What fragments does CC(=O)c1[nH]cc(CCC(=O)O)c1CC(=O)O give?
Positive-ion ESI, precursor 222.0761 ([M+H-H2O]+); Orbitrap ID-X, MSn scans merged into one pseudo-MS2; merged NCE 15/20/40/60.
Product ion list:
43.0179 (11, C2H3O+), 51.0230 (4), 77.0385 (10), 79.0541 (25), 95.0491 (4), 106.0651 (39, C7H8N+), 110.0600 (5, C6H8NO+), 134.0601 (71, C8H8NO+), 148.0758 (34, C9H10NO+), 152.0707 (31, C8H10NO2+), 180.0657 (10, C9H10NO3+), 194.0814 (100, C10H12NO3+)
